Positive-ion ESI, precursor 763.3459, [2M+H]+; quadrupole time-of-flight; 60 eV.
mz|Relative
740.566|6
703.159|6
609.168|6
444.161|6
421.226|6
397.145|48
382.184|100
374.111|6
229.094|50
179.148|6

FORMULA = C21H23N3O4
